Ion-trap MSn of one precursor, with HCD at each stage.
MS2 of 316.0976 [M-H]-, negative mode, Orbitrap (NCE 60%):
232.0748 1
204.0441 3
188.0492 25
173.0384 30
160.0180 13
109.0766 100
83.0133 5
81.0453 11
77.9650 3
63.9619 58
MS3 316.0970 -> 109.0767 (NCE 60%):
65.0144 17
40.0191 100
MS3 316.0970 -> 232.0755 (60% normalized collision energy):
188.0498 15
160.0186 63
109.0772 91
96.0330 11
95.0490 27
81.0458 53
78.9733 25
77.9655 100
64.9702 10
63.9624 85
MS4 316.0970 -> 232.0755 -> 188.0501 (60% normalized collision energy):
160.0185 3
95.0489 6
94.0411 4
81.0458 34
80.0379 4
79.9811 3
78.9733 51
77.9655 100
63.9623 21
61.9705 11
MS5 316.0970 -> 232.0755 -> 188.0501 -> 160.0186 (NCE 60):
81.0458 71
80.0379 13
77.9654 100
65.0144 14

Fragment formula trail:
C12H18N3O5S- -(C6H9NO5S)-> C6H9N2-
C12H18N3O5S- -(C4H4O2)-> C8H14N3O3S- -(C2H4O)-> C6H10N3O2S- -(C2H4)-> C4H6N3O2S-
FORMULA	C12H19N3O5S
SMILES	CCn1cc(S(=O)(=O)N2CCOC(CC(=O)O)C2)nc1C
